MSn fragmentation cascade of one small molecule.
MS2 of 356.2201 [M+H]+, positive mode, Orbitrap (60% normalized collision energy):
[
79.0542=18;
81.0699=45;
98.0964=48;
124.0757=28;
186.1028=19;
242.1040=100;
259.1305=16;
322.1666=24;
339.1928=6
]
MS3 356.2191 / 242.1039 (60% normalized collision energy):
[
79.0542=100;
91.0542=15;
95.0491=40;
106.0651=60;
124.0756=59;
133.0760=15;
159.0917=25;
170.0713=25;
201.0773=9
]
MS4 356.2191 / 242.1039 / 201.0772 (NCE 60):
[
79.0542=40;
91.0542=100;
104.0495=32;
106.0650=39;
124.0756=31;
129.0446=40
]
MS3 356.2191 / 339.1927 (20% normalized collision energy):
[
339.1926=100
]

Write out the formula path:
C18H26N7O+, minus C6H14N2 gives C12H12N5O+, minus C2H3N gives C10H9N4O+
C18H26N7O+, minus H3N gives C18H23N6O+
Formula	C18H25N7O
Smiles	Cc1ccc(Nc2cc(NC3CCCCC3N)nnc2C(N)=O)nc1C
